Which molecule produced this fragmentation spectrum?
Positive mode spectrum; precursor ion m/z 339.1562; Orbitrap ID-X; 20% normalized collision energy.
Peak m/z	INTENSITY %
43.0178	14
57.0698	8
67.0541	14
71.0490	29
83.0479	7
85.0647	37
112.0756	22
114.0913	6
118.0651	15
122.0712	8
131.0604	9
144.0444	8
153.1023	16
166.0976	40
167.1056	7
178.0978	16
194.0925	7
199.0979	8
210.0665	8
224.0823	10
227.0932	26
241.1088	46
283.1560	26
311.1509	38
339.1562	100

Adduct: [M+H]+
Neutral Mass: 338.1491
Precursor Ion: C17H19N6O2+
Fragments: 178.0978 C9H12N3O+, 166.0976 C8H12N3O+, 153.1023 C8H13N2O+, 118.0651 C8H8N+, 85.0647 C5H9O+, 71.0490 C4H7O+, 67.0541 C5H7+, 43.0178 C2H3O+
Diagnostic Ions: 57.0698 = butyl cation
Formula: C17H18N6O2
Rdbe: 12
Groups: amide; benzene ring; pyrazole
Smiles: c1ccccc1-n1cc(C(=O)Nc2cnn(CC3CCCO3)c2)nn1
